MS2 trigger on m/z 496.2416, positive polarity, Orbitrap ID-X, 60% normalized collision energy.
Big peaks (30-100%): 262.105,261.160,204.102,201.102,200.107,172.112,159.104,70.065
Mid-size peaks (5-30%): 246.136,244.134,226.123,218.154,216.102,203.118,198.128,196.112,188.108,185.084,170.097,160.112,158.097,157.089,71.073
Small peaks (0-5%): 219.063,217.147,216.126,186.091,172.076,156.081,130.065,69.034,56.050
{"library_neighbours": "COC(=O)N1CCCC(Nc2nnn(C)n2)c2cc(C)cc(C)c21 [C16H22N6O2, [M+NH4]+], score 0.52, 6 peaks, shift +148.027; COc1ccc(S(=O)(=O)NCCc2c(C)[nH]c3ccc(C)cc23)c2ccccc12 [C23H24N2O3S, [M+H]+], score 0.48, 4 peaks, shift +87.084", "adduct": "[M+H]+", "formula": "C25H32F3N3O4", "fragments": "261.160 C15H21N2O2+, 201.102 C12H13N2O+, 200.107 C13H14NO+, 172.112 C12H14N+, 159.104 C11H13N+", "class": "Indoles and derivatives / Indolecarboxylic acids and derivatives", "smiles": "CC(Cc1cc2c(c(C(N)=O)c1)N(CCCO)CC2)NCCOc1ccccc1OCC(F)(F)F", "name": "Silodosin"}
